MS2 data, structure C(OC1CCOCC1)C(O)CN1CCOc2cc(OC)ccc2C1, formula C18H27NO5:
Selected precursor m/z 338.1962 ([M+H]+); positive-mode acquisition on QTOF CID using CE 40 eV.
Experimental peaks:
202.1442;0.65 C10H20NO3+
163.0757;0.16 C10H11O2+
130.0867;1.00 C6H12NO2+
118.0869;0.49 C5H12NO2+
100.0761;0.58 C5H10NO+
98.0607;0.15 C5H8NO+
86.0609;0.13 C4H8NO+
85.0656;0.13 C5H9O+
